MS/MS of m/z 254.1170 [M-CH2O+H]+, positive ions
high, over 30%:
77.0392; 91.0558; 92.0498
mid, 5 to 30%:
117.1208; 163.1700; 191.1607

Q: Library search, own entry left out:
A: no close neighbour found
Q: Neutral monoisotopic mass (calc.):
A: 283.1208
Q: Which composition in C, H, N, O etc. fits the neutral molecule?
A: C17H17NO3
Q: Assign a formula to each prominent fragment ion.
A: 92.0498 C6H6N+, 91.0558 C7H7+, 77.0392 C6H5+
Q: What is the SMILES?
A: COc1cccc(CC(=O)N2CCOc3ccccc32)c1
Q: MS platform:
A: Bruker timsTOF Pro 2
Q: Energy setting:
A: 60 eV
Q: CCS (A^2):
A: 156.9
